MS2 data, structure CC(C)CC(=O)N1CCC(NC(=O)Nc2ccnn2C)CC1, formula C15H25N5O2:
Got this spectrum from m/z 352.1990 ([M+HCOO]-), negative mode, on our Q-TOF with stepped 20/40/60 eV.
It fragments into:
idx	Mass	abundance [%]	label
1	81.0343	14	C5H5O-
2	94.0421	3	C4H4N3-
3	96.0573	84	C4H6N3-
4	306.1942	100	C15H24N5O2-
CCS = 192.1
